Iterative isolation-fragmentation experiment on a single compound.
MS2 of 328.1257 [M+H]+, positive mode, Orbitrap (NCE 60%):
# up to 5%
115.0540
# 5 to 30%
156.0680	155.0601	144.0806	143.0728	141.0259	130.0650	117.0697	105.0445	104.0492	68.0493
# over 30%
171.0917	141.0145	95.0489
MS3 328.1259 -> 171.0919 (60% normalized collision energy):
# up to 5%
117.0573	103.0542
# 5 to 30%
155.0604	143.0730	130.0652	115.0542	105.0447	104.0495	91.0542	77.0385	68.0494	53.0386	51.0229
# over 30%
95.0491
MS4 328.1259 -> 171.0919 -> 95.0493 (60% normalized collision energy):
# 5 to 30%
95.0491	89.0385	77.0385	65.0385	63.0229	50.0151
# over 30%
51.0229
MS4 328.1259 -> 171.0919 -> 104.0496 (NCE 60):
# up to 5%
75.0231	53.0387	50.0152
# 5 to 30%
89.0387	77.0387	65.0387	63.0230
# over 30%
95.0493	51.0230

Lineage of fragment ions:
C18H16F2N3O+ -(C7H5F2NO)-> C11H11N2+
FORMULA: C18H15F2N3O
SMILES: O=C(NCCc1cnn(-c2ccccc2)c1)c1cccc(F)c1F
